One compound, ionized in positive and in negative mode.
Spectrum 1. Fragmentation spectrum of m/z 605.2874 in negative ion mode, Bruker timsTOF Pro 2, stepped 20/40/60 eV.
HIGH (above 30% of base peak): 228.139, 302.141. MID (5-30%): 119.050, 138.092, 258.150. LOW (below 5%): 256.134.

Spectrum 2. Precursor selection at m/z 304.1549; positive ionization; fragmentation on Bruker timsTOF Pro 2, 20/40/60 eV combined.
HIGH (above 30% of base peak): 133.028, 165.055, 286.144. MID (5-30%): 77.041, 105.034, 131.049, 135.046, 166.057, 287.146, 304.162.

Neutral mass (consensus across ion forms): 303.1473 from 605.2874 as [2M-H]-; 303.1476 from 304.1549 as [M+H]+
- Formula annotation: C17H21NO4
- Which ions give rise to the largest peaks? from the [2M-H]- precursor, 302.141 C17H20NO4-, 258.150 C16H20NO2-, 228.139 C15H18NO-, 138.092 C8H12NO-, 119.050 C8H7O-
- Can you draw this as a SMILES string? COc1ccc(CNC(=O)C2C3CCCCC32)cc1C(=O)O
- Identity: 5-[({bicyclo[4.1.0]heptan-7-yl}formamido)methyl]-2-methoxybenzoic acid
